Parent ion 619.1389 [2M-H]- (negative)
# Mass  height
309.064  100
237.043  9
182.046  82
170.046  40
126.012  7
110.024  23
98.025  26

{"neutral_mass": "310.0720", "formula": "C14H15ClN2O4", "smiles": "O=C(O)CCNC(=O)C1CC(=O)N(c2ccc(Cl)cc2)C1", "instrument": "Bruker timsTOF Pro 2", "collision_energy": "40 eV", "ccs": "229.9"}
